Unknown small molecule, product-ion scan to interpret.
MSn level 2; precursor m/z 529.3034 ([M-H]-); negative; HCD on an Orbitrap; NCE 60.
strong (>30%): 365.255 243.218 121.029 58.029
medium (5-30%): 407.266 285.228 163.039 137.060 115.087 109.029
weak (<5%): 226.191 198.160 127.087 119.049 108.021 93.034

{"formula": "C28H42N4O6", "name": "Kukoamine A", "smiles": "O=C(CCc1ccc(O)c(O)c1)NCCCNCCCCNCCCNC(=O)CCc1ccc(O)c(O)c1"}
